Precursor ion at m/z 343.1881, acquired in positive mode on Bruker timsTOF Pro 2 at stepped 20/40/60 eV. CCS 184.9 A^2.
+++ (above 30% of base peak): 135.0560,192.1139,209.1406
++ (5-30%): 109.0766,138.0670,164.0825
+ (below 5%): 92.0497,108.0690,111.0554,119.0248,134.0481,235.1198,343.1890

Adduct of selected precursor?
[M+H]+
State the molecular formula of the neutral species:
C17H22N6O2
Elemental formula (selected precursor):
C17H23N6O2+
Product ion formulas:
209.1406 C10H17N4O+, 192.1139 C10H14N3O+, 164.0825 C8H10N3O+, 138.0670 C6H8N3O+, 135.0560 C7H7N2O+, 109.0766 C6H9N2+
Assigned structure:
Cc1cc(NC(=O)NC2CCN(c3nccn(C)c3=O)CC2)ccn1
